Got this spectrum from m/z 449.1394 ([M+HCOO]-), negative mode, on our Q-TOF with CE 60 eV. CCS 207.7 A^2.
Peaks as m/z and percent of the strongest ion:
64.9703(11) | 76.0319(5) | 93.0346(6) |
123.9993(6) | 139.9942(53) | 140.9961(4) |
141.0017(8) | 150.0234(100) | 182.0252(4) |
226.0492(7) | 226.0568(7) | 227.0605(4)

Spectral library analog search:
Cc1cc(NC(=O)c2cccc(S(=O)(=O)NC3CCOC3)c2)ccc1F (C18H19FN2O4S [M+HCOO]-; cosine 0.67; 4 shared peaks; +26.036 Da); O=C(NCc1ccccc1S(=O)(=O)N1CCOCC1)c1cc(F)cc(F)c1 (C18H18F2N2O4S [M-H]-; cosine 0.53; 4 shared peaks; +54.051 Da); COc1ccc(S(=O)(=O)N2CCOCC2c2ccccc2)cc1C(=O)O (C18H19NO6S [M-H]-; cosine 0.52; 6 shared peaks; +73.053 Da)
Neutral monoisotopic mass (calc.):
404.1406
Which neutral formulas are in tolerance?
C20H24N2O5S (+1.5 ppm), C17H31ClF2O2S2 (-2.5 ppm), C10H26Cl2N10OS (+5.7 ppm), C15H28Cl2F2N4S (+8.0 ppm); 159 CHNOPSFCl formulas within 10 ppm
Assigned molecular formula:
C20H24N2O5S
Which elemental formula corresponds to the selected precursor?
C21H25N2O7S-
Fragment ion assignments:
150.0234 C4H8NO3S-; 141.0017 C6H5O2S-; 139.9942 C6H4O2S-; 123.9993 C6H4OS-; 76.0319 C6H4-; 64.9703 HO2S-
Groups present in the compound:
amide; methoxy; sulfonamide; benzene ring; morpholine
Structural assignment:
COc1ccc(S(=O)(=O)N2CCOCC2)cc1C(=O)Nc1cc(C)cc(C)c1
